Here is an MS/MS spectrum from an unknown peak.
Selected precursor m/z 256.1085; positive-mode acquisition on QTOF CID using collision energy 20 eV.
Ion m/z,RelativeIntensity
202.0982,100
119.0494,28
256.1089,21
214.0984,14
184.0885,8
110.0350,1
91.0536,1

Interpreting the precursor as [M+H-NH3]+ gives M = 256.1085 + 16.0193, i.e. 272.1278 Da.
Considering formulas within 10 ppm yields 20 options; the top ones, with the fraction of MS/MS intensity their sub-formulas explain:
C14H16N4O2 +1.6 ppm, 100%
C11H17FN4O3 -2.6 ppm, 100%
C12H21N2O3P -4.4 ppm, 100%
Fragment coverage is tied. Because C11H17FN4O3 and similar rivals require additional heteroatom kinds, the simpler C14H16N4O2 is chosen (+1.6 ppm; RDBE 9).
Assign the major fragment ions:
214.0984 C12H12N3O+, loss of C2H2O
202.0982 C11H12N3O+, loss of C3H2O
184.0885 C11H10N3+, loss of C3H4O2
119.0494 C8H7O+, loss of C6H7N3O
Fragment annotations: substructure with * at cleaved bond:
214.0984 *Cn1ccc(NC(=O)c2ccc(C)cc2)n1
202.0982 *n1ccc(NC(=O)c2ccc(C)cc2)n1
119.0494 *C(=O)c1ccc(C)cc1
The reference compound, Cc1ccc(C(=O)Nc2ccn(CCC(N)=O)n2)cc1, has the formula C14H16N4O2.
